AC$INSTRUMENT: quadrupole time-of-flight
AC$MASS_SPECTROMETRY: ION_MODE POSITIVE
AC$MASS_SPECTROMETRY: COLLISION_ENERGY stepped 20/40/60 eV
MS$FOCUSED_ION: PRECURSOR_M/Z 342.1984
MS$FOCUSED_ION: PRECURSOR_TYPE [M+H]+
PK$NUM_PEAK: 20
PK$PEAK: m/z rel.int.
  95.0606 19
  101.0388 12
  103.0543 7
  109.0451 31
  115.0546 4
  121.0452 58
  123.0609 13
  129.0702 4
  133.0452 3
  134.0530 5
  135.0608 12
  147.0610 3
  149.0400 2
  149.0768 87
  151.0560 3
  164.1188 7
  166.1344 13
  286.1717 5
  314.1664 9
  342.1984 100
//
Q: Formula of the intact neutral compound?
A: C20H24FN3O
Q: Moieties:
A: amide; benzene ring; pyrrolidine; pyrazole; aryl fluoride
Q: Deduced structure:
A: Cn1cc(CC2CCN(C(=O)C3(c4cccc(F)c4)CCC3)C2)cn1
Q: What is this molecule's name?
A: 4-({1-[1-(3-fluorophenyl)cyclobutanecarbonyl]pyrrolidin-3-yl}methyl)-1-methyl-1H-pyrazole
